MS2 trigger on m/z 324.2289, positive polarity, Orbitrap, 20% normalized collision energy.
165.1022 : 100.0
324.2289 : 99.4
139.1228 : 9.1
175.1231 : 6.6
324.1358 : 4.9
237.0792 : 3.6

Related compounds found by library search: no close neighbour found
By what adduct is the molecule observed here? [M+H]+
Exact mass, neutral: 323.2209
Candidate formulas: C14H30FN3O4 (-1.3 ppm), C17H29N3O3 (+2.3 ppm), C15H34NO4P (-2.9 ppm), C15H31F2N3S (+2.9 ppm), C16H34ClNO3 (-3.4 ppm); 7 CHNOPSFCl formulas within 5 ppm
Give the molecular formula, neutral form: C17H29N3O3
Suggested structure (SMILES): CCCn1nc(C)c(C(=O)NCC(CC)(CC)C(=O)OC)c1C
